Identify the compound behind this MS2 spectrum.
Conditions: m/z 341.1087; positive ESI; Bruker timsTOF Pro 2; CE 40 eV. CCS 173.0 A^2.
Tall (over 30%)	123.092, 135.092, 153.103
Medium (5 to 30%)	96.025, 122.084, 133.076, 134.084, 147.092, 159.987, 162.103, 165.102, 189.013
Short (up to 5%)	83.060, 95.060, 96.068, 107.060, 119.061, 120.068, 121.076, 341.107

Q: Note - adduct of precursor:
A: [M+H]+
Q: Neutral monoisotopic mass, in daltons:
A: 340.1005
Q: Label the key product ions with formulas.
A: 153.103 C8H13N2O+; 135.092 C8H11N2+; 123.092 C7H11N2+
Q: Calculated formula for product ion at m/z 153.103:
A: C8H13N2O+
Q: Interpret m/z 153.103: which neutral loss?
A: C6H5FN2O2S
Q: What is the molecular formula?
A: C14H17FN4O3S
Q: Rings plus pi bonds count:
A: 8
Q: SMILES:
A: Cn1ccnc1C1OCCC1CNS(=O)(=O)c1cncc(F)c1
